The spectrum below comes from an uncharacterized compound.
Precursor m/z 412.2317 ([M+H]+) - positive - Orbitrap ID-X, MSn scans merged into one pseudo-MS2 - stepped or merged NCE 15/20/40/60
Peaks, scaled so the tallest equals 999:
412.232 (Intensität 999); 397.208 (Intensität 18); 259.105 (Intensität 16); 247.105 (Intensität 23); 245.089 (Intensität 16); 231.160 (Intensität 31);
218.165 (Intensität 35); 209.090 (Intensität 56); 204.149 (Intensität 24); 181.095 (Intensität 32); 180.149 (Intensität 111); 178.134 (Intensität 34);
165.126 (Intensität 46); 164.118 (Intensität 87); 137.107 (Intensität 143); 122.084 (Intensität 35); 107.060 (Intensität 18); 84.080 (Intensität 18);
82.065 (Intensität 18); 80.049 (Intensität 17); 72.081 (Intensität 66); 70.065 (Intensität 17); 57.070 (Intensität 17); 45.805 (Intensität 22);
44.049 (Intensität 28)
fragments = 209.090 C8H12F3N2O+; 180.149 C10H18N3+; 164.118 C9H14N3+; 137.107 C8H13N2+; 72.081 C4H10N+
formula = C20H28F3N5O
rdbe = 8
groups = lactam; tertiary amine; pyrrolidine; trifluoromethyl
smiles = CC(C)(C)c1ccc(N2CC3CN(C4CCN(CC(F)(F)F)C4=O)CC3C2)nn1
